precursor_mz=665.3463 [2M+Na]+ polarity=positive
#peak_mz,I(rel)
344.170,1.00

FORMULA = C15H23N5O3
RDBE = 7
INSTRUMENT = Bruker timsTOF Pro 2
COLLISION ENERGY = stepped 20/40/60 eV
CCS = 248.4
